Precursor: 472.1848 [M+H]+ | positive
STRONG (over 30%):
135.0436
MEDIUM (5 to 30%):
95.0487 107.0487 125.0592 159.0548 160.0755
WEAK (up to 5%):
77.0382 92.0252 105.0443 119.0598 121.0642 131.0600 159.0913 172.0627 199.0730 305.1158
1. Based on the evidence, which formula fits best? C27H25N3O5
2. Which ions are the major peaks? 159.0913 C10H11N2+, 135.0436 C8H7O2+, 107.0487 C7H7O+, 95.0487 C6H7O+, 77.0382 C6H5+
3. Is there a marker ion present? 135.0436 = methylenedioxybenzyl or methoxybenzoyl; 77.0382 = phenyl
4. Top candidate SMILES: COc1cccc(C(=O)N(C(=O)c2cccc(OC)c2)c2c(C)n(C)n(-c3ccccc3)c2=O)c1
5. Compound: N-(1,5-dimethyl-3-oxo-2-phenyl-2,3-dihydro-1H-pyrazol-4-yl)-3-methoxy-N-(3-methoxybenzoyl)benzamide
6. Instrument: Orbitrap ID-X
7. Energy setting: NCE 60%
